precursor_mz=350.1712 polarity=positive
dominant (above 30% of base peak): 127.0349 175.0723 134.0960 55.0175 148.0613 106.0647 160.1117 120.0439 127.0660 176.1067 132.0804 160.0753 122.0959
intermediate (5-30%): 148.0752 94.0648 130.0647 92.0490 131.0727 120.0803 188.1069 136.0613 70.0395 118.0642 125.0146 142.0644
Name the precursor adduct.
[M+H]+
Best-fit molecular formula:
C18H19N7O
Rings/DBs:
13
Resolved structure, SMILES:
CCN(C(=O)C1CN(c2cc(-n3cncn3)ncn2)C1)c1ccccc1
MS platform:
Orbitrap ID-X
Energy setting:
NCE 60%
